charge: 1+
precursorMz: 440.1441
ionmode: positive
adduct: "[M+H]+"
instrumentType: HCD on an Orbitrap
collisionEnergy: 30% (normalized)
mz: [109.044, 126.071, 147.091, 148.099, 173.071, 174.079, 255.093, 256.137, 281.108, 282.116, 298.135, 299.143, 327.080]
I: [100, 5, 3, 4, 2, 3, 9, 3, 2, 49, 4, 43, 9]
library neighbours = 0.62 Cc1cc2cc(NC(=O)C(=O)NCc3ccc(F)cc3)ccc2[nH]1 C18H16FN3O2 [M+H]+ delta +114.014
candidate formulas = C23H22FN3O3S (+0.5 ppm), C18H25F3NO6P (-0.8 ppm), C20H26ClF4NOS (+1.9 ppm), C10H27ClFN9O3S2 (+4.0 ppm); 117 CHNOPSFCl formulas within 5 ppm
formula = C23H22FN3O3S
fragments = 327.080 C17H15N2O3S+, 255.093 C15H12FN2O+, 109.044 C7H6F+
smiles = O=C(NCc1ccc(F)cc1)Nc1ccc2c(c1)N(S(=O)(=O)c1ccccc1)CCC2
